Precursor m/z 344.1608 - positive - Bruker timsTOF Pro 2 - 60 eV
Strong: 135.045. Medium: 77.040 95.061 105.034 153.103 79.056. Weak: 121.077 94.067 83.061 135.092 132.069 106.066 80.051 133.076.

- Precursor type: [M+H]+
- Give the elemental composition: C18H21N3O4
- Title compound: 2-(1,3-dioxaindan-5-yl)-1-[(3S,4R)-3-(hydroxymethyl)-4-(1-methyl-1H-pyrazol-4-yl)pyrrolidin-1-yl]ethan-1-one
- Propose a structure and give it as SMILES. c1(C2CN(C(=O)Cc3ccc4c(c3)OCO4)CC2CO)cnn(C)c1
